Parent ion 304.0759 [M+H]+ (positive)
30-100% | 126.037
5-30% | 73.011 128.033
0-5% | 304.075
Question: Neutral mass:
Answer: 303.0678
Question: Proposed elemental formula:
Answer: C14H13N3O3S
Question: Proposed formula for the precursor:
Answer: C14H14N3O3S+
Question: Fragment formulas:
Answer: 126.037 C6H8NS+
Question: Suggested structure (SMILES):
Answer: Cc1cnc(C(C)NC(=O)c2cc(-c3ccco3)on2)s1
Question: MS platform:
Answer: Bruker timsTOF Pro 2
Question: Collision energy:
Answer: stepped 20/40/60 eV
Question: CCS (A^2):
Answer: 169.9
